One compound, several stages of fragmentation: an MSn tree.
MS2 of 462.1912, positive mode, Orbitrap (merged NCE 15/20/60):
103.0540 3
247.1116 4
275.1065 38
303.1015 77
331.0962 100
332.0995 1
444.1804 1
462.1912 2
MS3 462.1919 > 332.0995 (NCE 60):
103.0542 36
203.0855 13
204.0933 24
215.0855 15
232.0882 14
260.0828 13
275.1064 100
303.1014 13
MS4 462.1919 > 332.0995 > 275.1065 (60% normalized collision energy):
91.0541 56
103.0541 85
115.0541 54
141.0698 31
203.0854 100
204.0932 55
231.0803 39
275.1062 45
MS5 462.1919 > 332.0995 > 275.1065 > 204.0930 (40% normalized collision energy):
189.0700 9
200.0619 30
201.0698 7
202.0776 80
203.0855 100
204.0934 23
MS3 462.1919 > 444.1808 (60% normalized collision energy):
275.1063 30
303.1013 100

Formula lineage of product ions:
C27H28NO6+ -(H2O)-> C27H26NO5+
PRECURSOR_TYPE:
[M+H]+
Composition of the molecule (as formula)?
C27H27NO6
So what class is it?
Organoheterocyclic compounds > Benzofurans
What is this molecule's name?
EiM07-29288
What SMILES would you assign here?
Cc1oc2cc3oc(=O)c(CC(=O)NC(CC(C)C)C(=O)O)c(C)c3cc2c1-c1ccccc1
